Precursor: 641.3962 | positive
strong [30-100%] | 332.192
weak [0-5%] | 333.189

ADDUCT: [2M+Na]+
FORMULA: C14H26F3N3O
INSTRUMENT: Bruker timsTOF Pro 2
COLLISION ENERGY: stepped 20/40/60 eV
CCS: 245.2
